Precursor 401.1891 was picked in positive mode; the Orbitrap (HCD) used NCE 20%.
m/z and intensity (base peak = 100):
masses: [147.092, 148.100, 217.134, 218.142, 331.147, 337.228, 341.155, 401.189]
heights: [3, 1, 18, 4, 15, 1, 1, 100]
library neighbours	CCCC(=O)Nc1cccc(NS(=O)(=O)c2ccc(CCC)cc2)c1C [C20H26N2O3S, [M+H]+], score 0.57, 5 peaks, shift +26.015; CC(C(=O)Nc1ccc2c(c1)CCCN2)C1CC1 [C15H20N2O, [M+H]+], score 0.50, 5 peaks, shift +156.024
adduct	[M+H]+
candidate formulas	C22H28N2O3S (-0.6 ppm), C30H24O (-2.2 ppm), C22H26ClFN4 (-2.9 ppm), C23H29O4P (+3.7 ppm); 52 CHNOPSFCl formulas within 5 ppm
formula	C22H28N2O3S
precursor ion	C22H29N2O3S+
rdbe	10
smiles	C1CCc2ccc(NS(=O)(=O)c3cc(C)c(C)cc3C)cc2N1C(=O)C(C)C
